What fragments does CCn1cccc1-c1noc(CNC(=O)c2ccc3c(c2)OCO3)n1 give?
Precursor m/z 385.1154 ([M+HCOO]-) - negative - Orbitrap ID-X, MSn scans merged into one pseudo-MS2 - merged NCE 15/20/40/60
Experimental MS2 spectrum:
41.998 54 = CNO-; 44.998 33 = CHO2-; 91.019 3 = C6H3O-; 147.033 4 = C8H5NO2-; 148.040 10 = C8H6NO2-; 164.035 34 = C8H6NO3-; 176.035 38 = C9H6NO3-; 192.030 4; 219.041 48; 339.109 100 = C17H15N4O4-
